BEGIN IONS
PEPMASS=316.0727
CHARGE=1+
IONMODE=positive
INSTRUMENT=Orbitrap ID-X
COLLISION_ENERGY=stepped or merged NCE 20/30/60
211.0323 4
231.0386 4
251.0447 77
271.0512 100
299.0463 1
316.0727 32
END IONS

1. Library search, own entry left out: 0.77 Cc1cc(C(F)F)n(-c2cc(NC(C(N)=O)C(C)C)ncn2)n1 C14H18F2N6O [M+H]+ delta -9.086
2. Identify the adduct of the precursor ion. [M+H]+
3. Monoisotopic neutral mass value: 315.0653
4. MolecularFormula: C13H12F3N3OS
5. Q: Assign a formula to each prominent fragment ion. 271.0512 C12H10F3N2S+; 251.0447 C12H9F2N2S+; 231.0386 C12H8FN2S+; 211.0323 C12H7N2S+
6. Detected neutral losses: CH3NO (formamide (or NH3 + CO)) to 271.0512
7. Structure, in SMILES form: NC(=O)C1CCCN1c1nc2c(C(F)(F)F)cccc2s1
